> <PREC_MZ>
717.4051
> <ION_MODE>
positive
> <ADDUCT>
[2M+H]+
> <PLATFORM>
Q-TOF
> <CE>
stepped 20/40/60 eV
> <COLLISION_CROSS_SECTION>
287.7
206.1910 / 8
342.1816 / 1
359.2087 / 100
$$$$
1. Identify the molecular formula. C19H26N4O3
2. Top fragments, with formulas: 359.2087 C19H27N4O3+, 206.1910 C14H24N+
3. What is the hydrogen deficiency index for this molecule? 9
4. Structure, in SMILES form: c1(=O)[nH]c(=O)[nH]c(C(=O)N2CCC3(CC2)C2CC4CC(C2)CC3C4)c1N
